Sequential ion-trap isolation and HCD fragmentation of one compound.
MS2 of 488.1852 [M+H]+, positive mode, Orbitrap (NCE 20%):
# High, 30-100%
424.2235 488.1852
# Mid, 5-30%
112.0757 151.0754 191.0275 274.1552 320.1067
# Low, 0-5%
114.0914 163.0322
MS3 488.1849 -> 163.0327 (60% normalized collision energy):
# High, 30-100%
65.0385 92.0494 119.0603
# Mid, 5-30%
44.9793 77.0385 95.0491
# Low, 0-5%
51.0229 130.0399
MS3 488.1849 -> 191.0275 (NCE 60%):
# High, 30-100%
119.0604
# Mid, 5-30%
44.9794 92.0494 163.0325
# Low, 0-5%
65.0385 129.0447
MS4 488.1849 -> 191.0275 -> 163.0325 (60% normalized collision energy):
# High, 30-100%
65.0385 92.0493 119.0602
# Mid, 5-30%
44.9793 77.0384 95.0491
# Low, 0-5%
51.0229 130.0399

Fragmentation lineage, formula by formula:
C24H30N3O6S+ -(C16H23NO6)-> C8H7N2S+
C24H30N3O6S+ -(C15H23NO5)-> C9H7N2OS+ -(CO)-> C8H7N2S+
State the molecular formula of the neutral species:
C24H29N3O6S
Which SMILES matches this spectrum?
CC1CN(C(=O)Cn2c(S(=O)(=O)Cc3cc(OC)cc(OC)c3)nc3ccccc32)CC(C)O1
